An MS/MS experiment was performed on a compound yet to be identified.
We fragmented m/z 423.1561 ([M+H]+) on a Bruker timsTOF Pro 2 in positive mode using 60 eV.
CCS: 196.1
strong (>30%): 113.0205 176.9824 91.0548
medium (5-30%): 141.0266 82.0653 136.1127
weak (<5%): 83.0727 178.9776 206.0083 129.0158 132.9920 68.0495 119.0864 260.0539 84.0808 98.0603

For [M+H]+ the neutral molecule weighs 423.1561 - 1.0073 = 422.1488.
Formula: C21H24F2N2O3S, +3.0 ppm, RDBE 10 (one of 206 candidates at 10 ppm).
Major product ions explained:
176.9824 C6H3F2O2S+, loss of C15H22N2O
113.0205 C6H3F2+, loss of C15H22N2O3S
83.0727 C5H9N+, loss of C16H16F2NO3S
82.0653 C5H8N+, loss of C16H17F2NO3S
Matched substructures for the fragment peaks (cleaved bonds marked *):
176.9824 *S(=O)(=O)c1ccc(F)c(F)c1
113.0205 *c1ccc(F)c(F)c1
83.0727 *C1CCN(*)CC1
82.0653 *C1CCN(*)CC1
Correct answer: O=C(NCCCc1ccccc1)C1CCN(S(=O)(=O)c2ccc(F)c(F)c2)CC1 with formula C21H24F2N2O3S
